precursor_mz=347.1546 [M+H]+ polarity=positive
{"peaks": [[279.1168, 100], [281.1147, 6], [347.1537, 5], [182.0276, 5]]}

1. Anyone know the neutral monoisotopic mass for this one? 346.1463
2. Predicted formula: C17H22N4O2S
3. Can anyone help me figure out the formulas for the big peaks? 279.1168 C14H19N2O2S+, 182.0276 C8H8NO2S+
4. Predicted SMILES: CC(=O)NCc1ccc(C(=O)N2CCCCC2Cn2cccn2)s1
5. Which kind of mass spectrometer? Bruker timsTOF Pro 2
6. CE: 20 eV
7. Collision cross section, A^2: 183.6
